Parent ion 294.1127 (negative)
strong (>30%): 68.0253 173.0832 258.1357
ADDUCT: [M+Cl]-
CANDIDATE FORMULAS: C13H17N5O (0.0 ppm), C13H25NS2 (+1.8 ppm), C10H18FN5O2 (-4.5 ppm); 4 CHNOPSFCl formulas within 5 ppm
FORMULA: C13H17N5O
RDBE: 8
SMILES: CC(CN)C(=O)Nc1cccc(Cn2cncn2)c1
INSTRUMENT: Orbitrap ID-X, MSn scans merged into one pseudo-MS2
COLLISION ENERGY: stepped or merged NCE 15/20/40/60
